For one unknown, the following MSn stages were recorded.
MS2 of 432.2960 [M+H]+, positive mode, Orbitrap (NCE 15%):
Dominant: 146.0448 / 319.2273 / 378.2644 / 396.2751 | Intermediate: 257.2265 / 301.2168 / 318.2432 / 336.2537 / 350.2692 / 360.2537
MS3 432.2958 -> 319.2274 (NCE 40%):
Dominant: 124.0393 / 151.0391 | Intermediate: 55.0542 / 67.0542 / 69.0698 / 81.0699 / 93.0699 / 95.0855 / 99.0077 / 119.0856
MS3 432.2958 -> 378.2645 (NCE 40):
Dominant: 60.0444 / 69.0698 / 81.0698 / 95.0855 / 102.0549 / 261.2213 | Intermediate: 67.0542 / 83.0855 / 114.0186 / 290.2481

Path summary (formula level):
C22H42NO7+ -(C2H11NO4)-> C20H31O3+
C22H42NO7+ -(H6O3)-> C22H36NO4+
formula: C22H41NO7
class: Lipids and lipid-like molecules > Fatty Acyls > Fatty acids and conjugates
name: Fumifungin
smiles: CCCCCCC(O)CCCCCCC=CC(O)C(OC(C)=O)C(O)C(N)C(=O)O
reported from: Aspergillus fumigatus
